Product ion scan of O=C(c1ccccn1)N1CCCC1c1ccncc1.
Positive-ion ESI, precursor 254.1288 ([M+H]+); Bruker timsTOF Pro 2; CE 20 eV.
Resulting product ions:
      m/z Intensity
   80.049         3
  132.082         6
  147.092         4
  148.100        94
  175.087        32
  226.098         4
  236.120         3
  254.130       100
